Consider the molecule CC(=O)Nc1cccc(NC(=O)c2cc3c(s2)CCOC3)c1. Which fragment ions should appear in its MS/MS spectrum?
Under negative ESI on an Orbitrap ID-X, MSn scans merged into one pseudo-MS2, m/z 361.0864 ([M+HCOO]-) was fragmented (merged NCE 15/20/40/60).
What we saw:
41.998:6[CNO-] 44.998:8 63.024:7 109.012:73[C6H5S-] 133.041:50[C7H5N2O-] 139.022:51[C7H7OS-] 175.051:100[C9H7N2O2-] 315.081:94[C16H15N2O3S-]
